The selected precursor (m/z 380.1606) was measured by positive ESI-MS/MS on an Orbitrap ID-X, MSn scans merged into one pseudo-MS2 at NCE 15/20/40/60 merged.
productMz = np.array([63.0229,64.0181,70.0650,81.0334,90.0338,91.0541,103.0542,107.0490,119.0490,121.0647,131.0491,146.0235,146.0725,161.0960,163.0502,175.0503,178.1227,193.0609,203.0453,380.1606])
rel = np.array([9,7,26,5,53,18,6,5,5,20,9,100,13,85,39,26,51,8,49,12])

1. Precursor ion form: [M+H]+
2. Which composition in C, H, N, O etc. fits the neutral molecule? C21H21N3O4
3. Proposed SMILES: COc1ccc(C2CCCN2C(=O)Cn2c(=O)[nH]c3ccccc3c2=O)cc1
